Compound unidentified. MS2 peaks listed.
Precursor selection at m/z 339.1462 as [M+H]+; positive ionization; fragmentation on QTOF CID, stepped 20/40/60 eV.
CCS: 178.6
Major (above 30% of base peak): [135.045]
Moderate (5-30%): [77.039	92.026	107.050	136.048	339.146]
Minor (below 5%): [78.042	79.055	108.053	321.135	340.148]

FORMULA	C18H18N4O3
SMILES	COc1cccc(C(=O)Nc2cccc(OCCn3cncn3)c2)c1
